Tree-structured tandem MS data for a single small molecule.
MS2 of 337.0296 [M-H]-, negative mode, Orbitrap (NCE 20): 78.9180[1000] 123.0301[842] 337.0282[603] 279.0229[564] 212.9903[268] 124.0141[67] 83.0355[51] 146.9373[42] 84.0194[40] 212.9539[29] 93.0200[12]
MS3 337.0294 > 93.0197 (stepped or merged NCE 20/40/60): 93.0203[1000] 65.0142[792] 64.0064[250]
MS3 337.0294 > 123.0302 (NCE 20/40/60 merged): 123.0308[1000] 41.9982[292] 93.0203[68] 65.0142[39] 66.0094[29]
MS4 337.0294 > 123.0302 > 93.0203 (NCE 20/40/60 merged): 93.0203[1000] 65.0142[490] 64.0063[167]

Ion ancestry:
C13H14BrN4O2- -(C10H13BrO2)-> C3HN4-
{"formula": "C13H15BrN4O2", "smiles": "CC(C)c1ccc(OCC(=O)Nc2ncn[nH]2)c(Br)c1"}
